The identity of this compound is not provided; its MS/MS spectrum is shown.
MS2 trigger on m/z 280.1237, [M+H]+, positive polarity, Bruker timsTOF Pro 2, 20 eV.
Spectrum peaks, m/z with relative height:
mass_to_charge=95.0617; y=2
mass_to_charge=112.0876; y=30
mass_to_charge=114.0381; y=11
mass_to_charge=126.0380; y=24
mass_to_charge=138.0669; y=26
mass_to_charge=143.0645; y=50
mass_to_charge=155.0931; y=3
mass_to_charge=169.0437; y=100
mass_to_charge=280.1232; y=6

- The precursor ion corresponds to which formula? C12H18N5OS+
- What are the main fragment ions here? 169.0437 C7H9N2OS+, 143.0645 C6H11N2S+, 138.0669 C6H8N3O+, 126.0380 C6H8NS+, 114.0381 C5H8NS+, 112.0876 C5H10N3+
- Neutral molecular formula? C12H17N5OS
- Rings/DBs: 7
- Which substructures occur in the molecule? urea; pyrazole; thiazole
- Compound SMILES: N(C(=O)NCCc1ncc(C)s1)c1cn(C)nc1C
- What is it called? 1-(1,3-dimethyl-1H-pyrazol-4-yl)-3-[2-(5-methyl-1,3-thiazol-2-yl)ethyl]urea
